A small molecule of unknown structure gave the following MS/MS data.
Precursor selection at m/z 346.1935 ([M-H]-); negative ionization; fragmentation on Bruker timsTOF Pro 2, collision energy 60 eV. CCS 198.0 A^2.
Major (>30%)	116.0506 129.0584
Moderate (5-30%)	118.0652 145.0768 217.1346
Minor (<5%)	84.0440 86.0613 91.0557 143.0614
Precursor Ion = C22H24N3O-
Formula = C22H25N3O
Rdbe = 12
Groups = amide, tertiary amine, benzene ring, indole, piperidine
Smiles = O=C(NCc1cc2ccccc2[nH]1)C1CCN(Cc2ccccc2)CC1
